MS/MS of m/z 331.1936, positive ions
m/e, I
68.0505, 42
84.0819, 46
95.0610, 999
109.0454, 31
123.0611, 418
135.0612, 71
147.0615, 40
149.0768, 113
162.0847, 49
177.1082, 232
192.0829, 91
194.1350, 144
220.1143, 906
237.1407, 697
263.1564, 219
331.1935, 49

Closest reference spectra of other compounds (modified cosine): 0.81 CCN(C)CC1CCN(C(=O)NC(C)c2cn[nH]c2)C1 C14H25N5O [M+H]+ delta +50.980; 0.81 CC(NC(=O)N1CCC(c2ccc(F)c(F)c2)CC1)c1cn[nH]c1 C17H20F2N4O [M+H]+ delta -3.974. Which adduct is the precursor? [M+H]+. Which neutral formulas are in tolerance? C20H27ClN2 (+0.1 ppm), C18H23FN4O (+2.2 ppm), C8H24F2N10S (-3.3 ppm); 29 CHNOPSFCl formulas within 10 ppm. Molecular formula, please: C18H23FN4O. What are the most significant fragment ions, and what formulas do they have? 237.1407 C13H18FN2O+; 220.1143 C13H15FNO+; 123.0611 C8H8F+. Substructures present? urea, benzene ring, piperidine, pyrazole, aryl fluoride. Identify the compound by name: 4-(4-fluoro-2-methylphenyl)-N-[1-(1H-pyrazol-4-yl)ethyl]piperidine-1-carboxamide. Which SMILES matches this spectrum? Fc1ccc(C2CCN(C(=O)NC(C)c3cn[nH]c3)CC2)c(C)c1. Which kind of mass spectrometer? Bruker timsTOF Pro 2. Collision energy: stepped 20/40/60 eV. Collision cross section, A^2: 187.4.
